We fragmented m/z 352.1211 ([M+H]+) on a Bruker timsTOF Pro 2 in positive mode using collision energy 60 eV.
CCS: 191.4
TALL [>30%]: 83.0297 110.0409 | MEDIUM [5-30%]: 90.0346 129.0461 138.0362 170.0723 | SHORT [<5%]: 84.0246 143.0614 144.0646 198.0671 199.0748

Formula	C18H14FN5O2
Smiles	Cc1cnc(F)cc1-c1nc(-c2cccc(-n3c(C)c[nH]c3=O)c2)no1
Name	1-{3-[5-(2-fluoro-5-methylpyridin-4-yl)-1,2,4-oxadiazol-3-yl]phenyl}-5-methyl-2,3-dihydro-1H-imidazol-2-one
